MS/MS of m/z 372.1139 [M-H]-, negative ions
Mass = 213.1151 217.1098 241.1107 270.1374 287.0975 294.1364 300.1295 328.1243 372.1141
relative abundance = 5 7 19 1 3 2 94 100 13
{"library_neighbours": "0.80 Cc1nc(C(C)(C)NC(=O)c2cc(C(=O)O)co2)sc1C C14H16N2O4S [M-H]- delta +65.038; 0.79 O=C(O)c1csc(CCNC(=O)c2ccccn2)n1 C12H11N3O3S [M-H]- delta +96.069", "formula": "C17H19N5O3S", "neutral_losses": "CO2 (carbon dioxide) to 328.1243", "groups": "carboxylic acid; amide; pyridine; pyrazole; thiazole", "smiles": "Cc1cc(C(=O)NCCc2nc(C(=O)O)cs2)c2cnn(C(C)C)c2n1", "instrument": "Bruker timsTOF Pro 2", "collision_energy": "20 eV", "ccs": "195.1"}
